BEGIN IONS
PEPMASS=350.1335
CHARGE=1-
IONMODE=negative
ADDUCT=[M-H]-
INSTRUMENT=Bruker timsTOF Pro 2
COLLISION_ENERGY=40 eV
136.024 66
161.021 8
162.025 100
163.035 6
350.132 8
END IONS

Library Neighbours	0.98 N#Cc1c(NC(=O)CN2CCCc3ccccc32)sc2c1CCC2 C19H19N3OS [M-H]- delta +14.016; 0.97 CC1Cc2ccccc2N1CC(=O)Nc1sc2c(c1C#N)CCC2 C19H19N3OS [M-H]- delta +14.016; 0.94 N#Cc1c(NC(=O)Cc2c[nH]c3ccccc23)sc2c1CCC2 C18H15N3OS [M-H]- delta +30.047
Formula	C20H21N3OS
Smiles	Cc1ccc2c(c1)CCCN2CC(=O)Nc1sc2c(c1C#N)CCC2
